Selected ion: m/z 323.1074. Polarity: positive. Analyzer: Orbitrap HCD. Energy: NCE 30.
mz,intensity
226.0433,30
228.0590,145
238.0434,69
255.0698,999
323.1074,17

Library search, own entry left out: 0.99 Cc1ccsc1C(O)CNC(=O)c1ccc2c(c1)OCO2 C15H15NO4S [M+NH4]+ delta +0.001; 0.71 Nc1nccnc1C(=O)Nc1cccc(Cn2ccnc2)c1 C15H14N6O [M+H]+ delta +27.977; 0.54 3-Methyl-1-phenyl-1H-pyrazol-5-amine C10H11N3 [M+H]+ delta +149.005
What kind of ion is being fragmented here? [M+H]+
Which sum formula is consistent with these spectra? C16H14N6S
Can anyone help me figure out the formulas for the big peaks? 255.0698 C13H11N4S+, 238.0434 C13H8N3S+
What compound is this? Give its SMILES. c1nc(NCC(c2ccsc2)n2cccn2)c2cccnc2n1
